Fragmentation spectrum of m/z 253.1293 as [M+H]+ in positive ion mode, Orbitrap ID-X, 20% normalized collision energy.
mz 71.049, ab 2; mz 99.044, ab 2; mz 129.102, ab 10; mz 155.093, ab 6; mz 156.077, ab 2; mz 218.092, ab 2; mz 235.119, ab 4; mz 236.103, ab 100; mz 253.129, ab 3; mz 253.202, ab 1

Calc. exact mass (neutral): 252.1222. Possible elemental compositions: C9H18F2N4S (0.0 ppm), C11H16N4O3 (-0.9 ppm), C6H17ClN8O (+2.5 ppm); 5 CHNOPSFCl formulas within 5 ppm. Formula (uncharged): C11H16N4O3. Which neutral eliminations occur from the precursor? H3N (ammonia) to 236.103, H2O (water) to 235.119. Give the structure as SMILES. CCn1cc(NC(=O)C2CCOC2)c(C(N)=O)n1.
